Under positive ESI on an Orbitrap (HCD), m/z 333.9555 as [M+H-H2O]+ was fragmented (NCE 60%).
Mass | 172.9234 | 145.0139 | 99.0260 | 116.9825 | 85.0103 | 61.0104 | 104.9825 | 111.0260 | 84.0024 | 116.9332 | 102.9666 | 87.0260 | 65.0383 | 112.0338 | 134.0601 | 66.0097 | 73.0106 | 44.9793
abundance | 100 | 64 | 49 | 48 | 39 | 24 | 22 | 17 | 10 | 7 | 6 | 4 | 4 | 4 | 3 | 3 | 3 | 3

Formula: C11H14BrNO3S2
Precursor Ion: C11H13BrNO2S2+
Smiles: C(NC(=O)c1ccc(Br)o1)C1(O)CSCCSC1
